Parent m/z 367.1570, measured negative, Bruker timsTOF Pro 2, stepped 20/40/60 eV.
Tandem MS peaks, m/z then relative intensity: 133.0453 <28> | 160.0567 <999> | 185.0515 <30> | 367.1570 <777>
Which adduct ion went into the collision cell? [M-H]-
Possible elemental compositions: C20H21FN4O2 (-1.6 ppm), C12H28N6O3S2 (-5.9 ppm), C18H26FN2O3P (-6.1 ppm); 71 CHNOPSFCl formulas within 10 ppm
Provide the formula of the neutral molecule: C20H21FN4O2
Annotate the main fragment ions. 160.0567 C10H7FN-
2D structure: O=C(NC1CC(Cn2ccnc2)CC1O)c1c[nH]cc1-c1ccc(F)cc1
